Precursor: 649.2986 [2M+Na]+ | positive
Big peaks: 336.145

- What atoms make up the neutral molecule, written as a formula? C16H19N5O2
- Looking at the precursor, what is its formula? C32H38N10NaO4+
- Instrument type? Bruker timsTOF Pro 2
- Which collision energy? 40 eV
- CCS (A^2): 279.6
